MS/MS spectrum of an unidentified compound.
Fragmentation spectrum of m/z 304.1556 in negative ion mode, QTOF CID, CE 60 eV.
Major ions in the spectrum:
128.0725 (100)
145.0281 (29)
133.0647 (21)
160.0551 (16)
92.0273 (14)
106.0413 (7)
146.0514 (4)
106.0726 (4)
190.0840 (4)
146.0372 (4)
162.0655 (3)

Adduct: [M-H]-
Formula: C17H23NO4
Smiles: COc1cccc(C(C)CC(=O)N2CCC(C(=O)O)CC2)c1
Name: 1-[3-(3-methoxyphenyl)butanoyl]piperidine-4-carboxylic acid
